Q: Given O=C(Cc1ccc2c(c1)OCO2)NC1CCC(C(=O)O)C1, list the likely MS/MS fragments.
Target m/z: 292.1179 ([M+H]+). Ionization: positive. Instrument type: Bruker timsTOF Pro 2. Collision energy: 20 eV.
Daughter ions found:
+++, over 30%: 135.045	112.076 | ++, 5 to 30%: 292.119	130.087
CCS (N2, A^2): 166.9
